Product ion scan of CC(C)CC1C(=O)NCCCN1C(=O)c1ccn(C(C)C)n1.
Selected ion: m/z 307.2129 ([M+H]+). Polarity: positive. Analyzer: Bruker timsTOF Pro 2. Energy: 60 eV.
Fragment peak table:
94.0403 181 C4H4N3+
95.0240 999 C4H3N2O+
136.0876 84 C7H10N3+
137.0714 420 C7H9N2O+
